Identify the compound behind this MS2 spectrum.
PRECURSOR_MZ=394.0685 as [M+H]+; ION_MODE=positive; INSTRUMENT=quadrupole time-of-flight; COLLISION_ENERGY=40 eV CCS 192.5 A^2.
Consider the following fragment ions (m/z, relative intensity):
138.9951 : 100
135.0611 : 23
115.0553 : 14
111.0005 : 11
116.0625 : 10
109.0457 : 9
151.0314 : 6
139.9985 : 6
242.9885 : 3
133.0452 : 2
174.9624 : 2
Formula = C19H17ClFNO3S
Groups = amide; benzene ring; aryl fluoride; aryl chloride
Smiles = C1(C(=O)NC2CC2c2ccc(F)cc2)(S(=O)(=O)c2ccc(Cl)cc2)CC1
